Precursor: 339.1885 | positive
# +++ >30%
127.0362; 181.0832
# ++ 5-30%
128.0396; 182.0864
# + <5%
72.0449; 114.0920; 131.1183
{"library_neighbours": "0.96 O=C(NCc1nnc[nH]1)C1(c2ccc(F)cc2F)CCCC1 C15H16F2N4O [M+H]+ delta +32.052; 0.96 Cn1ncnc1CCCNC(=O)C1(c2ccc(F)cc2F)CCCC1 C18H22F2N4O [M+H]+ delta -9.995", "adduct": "[M+H]+", "formula": "C18H24F2N2O2", "fragments": "181.0832 C11H11F2+; 127.0362 C7H5F2+; 114.0920 C6H12NO+", "rdbe": "7", "smiles": "CC(C)NC(=O)CCNC(=O)C1(c2ccc(F)cc2F)CCCC1", "instrument": "Bruker timsTOF Pro 2", "collision_energy": "40 eV", "ccs": "182.9"}
